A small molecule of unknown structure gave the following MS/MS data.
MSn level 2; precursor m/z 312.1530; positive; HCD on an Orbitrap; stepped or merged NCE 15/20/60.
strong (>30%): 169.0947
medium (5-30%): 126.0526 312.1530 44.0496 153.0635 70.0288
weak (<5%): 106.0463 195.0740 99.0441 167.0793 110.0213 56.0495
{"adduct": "[M+H]+", "formula": "C12H20F3N3O3", "smiles": "C(N1CCN(C(=O)NCC2COCCO2)CC1)C(F)(F)F"}
